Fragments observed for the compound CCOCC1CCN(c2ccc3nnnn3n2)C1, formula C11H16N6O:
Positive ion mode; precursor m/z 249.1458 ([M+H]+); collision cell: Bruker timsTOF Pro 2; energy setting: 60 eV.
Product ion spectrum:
intense: [77.039; 78.034 [C5H4N+]; 80.050 [C5H6N+]; 82.066 [C5H8N+]; 84.082 [C5H10N+]; 91.055; 106.066; 118.065; 120.081]
moderate: [67.042 [C4H5N+]; 79.030; 79.055 [C6H7+]; 92.050 [C6H6N+]; 93.058 [C6H7N+]; 104.050; 105.046; 131.061; 132.068; 133.077; 166.123]
Ion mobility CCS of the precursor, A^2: 159.3
